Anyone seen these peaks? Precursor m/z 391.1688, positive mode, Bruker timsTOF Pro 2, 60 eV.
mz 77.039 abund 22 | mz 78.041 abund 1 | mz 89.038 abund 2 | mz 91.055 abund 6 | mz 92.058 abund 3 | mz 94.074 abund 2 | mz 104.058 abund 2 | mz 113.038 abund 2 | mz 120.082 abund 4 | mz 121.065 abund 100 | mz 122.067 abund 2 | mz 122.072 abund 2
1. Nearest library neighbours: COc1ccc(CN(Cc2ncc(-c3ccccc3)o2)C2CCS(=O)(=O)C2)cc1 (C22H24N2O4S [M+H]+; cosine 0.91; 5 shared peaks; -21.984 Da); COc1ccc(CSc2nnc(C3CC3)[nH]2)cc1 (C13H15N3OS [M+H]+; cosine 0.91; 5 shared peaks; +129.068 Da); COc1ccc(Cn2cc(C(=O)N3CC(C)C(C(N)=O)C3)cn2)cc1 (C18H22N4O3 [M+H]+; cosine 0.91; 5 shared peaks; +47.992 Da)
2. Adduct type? [M+H]+
3. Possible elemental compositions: C20H26N2O4S (+0.5 ppm), C12H22N8O7 (+1.0 ppm), C13H18F4N10 (-9.4 ppm); 116 CHNOPSFCl formulas within 10 ppm
4. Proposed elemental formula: C20H26N2O4S
5. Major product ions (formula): 121.065 C8H9O+, 91.055 C7H7+, 77.039 C6H5+
6. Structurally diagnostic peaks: 91.055 = benzyl/tropylium, 77.039 = phenyl
7. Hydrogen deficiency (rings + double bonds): 9
8. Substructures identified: amide, sulfonamide, benzene ring
9. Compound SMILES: CCCOc1ccc(CNC(=O)c2cc(S(=O)(=O)NC)ccc2C)c(C)c1
